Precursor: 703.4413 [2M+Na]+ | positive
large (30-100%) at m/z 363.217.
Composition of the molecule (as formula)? C20H28N4O. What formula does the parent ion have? C40H56N8NaO2+. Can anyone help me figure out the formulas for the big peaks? 363.217 C20H28N4NaO+. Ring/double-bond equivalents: 9. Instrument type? Bruker timsTOF Pro 2. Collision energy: 40 eV. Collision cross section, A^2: 251.0.
